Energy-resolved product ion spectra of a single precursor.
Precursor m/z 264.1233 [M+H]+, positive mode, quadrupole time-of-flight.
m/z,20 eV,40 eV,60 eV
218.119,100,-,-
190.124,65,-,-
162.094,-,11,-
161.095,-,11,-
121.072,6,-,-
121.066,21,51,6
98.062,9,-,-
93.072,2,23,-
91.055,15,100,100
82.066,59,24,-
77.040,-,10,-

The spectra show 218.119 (C13H16NO2+) as the strongest signal at low energy, with 91.055 (C7H7+) taking its place at high energy.
{"fragments": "218.119 C13H16NO2+; 190.124 C12H16NO+; 162.094 C10H12NO+; 121.066 C8H9O+; 93.072 C7H9+; 91.055 C7H7+; 82.066 C5H8N+", "formula": "C14H17NO4", "smiles": "Cc1ccccc1OCC(=O)NC1(C(=O)O)CCC1"}
